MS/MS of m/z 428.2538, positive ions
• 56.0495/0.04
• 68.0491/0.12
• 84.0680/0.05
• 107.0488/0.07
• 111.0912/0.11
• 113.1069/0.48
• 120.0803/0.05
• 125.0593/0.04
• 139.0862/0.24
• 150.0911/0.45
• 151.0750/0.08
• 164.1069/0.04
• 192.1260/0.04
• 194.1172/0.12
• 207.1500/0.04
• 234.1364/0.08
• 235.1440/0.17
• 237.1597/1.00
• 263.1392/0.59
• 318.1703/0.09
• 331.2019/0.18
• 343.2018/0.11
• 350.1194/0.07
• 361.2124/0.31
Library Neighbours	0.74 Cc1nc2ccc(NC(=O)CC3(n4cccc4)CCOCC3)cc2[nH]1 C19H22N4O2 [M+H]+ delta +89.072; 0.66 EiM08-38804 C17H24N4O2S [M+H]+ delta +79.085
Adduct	[M+H]+
Formula	C24H33N3O4
Fragments	361.2124 C20H29N2O4+; 331.2019 C19H27N2O3+; 263.1392 C14H19N2O3+; 237.1597 C13H21N2O2+; 235.1440 C13H19N2O2+; 150.0911 C9H12NO+; 139.0862 C7H11N2O+; 113.1069 C6H13N2+
Groups	amide; methoxy; tertiary amine; benzene ring; piperazine
Smiles	C1CC(CC(=O)N2CCN(CCOc3ccccc3OC)CC2)(n2cccc2)CCO1
Name	EiM08-39186
Instrument	Orbitrap ID-X
Collision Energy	NCE 45%
